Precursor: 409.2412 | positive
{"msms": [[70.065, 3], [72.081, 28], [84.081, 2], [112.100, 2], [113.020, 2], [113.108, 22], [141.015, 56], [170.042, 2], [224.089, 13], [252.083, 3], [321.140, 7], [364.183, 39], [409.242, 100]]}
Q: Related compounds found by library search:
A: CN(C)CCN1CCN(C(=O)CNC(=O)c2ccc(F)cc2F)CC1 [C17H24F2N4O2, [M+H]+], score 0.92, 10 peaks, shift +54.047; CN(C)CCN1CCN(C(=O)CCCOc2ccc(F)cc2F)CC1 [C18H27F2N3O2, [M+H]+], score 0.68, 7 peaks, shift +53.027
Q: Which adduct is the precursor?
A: [M+H]+
Q: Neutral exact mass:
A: 408.2337
Q: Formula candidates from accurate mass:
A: C21H30F2N4O2 (+0.6 ppm), C24H29FN4O (+3.4 ppm), C17H37N4O3PS (+3.7 ppm); 63 CHNOPSFCl formulas within 10 ppm
Q: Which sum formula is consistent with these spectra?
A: C21H30F2N4O2
Q: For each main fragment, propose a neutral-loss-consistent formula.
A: 364.183 C19H24F2N3O2+, 224.089 C12H12F2NO+, 141.015 C7H3F2O+, 113.108 C6H13N2+, 72.081 C4H10N+, 70.065 C4H8N+
Q: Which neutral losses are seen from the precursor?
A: C2H7N (dimethylamine or ethylamine) to 364.183
Q: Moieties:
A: amide; tertiary amine; benzene ring; piperidine; piperazine; aryl fluoride
Q: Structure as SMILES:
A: CN(C)CCN1CCN(C(=O)C2CCN(C(=O)c3ccc(F)cc3F)CC2)CC1
Q: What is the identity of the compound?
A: (2-{4-[1-(2,4-difluorobenzoyl)piperidine-4-carbonyl]piperazin-1-yl}ethyl)dimethylamine
Q: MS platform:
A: Bruker timsTOF Pro 2
Q: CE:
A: 20/40/60 eV combined
Q: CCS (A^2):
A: 186.4
